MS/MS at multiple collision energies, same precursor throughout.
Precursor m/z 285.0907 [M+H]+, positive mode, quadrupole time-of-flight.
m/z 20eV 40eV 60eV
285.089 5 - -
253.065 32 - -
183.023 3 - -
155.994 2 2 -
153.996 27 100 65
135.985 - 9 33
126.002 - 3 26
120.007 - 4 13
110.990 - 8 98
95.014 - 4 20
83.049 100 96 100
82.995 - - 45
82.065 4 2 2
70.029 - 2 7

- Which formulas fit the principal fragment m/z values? 253.065 C11H13N2O3S+, 153.996 C6H4NO2S+, 135.985 C6H2NOS+, 126.002 C5H4NOS+, 110.990 C5H3OS+, 95.014 C5H3O2+, 83.049 C5H7O+, 82.995 C4H3S+
- Formula: C12H16N2O4S
- Exam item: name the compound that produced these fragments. N2-[(3-methoxyoxolan-3-yl)methyl]thiophene-2,4-dicarboxamide
- Inferred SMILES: COC1(CNC(=O)c2cc(C(N)=O)cs2)CCOC1
